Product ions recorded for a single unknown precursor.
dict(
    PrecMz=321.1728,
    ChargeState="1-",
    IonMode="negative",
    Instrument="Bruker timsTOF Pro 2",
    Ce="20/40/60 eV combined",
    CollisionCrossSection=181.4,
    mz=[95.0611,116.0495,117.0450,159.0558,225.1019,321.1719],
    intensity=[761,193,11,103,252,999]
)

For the [M-H]- case the neutral comes to 321.1728 + 1.0073 = 322.1801 Da.
The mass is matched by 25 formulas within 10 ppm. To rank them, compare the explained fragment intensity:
C19H22N4O +2.2 ppm, 100%
C12H19FN10 +7.0 ppm, 100%
C14H22F4N4 +6.3 ppm, 85%
In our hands C19H22N4O and C12H19FN10 covered the product ions equally; we went with C19H22N4O (+2.2 ppm, RDBE 11).
Diagnostic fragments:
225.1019 C14H13N2O-, loss of C5H8N2
159.0558 C9H7N2O-, loss of C10H14N2
116.0495 C8H6N-, loss of C11H15N3O
95.0611 C5H7N2-, loss of C14H14N2O
So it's Cc1cc(C)n(CC2CCCN2C(=O)c2cc3ccccc3[nH]2)n1, which fits C19H22N4O.
